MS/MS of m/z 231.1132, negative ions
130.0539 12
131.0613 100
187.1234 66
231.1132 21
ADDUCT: [M-H]-
FORMULA: C13H16N2O2
PRECURSOR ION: C13H15N2O2-
SMILES: Cc1nc2ccccc2n1C(C(=O)O)C(C)C
NAME: 3-methyl-2-(2-methyl-1H-1,3-benzodiazol-1-yl)butanoic acid
INSTRUMENT: Orbitrap ID-X
COLLISION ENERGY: merged NCE 15/20/60
